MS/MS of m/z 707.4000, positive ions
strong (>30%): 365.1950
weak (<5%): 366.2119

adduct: [2M+Na]+
neutral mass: 342.2056
formula: C19H26N4O2
precursor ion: C38H52N8NaO4+
fragments: 365.1950 C19H26N4NaO2+
instrument: Bruker timsTOF Pro 2
collision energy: 40 eV
ccs: 258.5
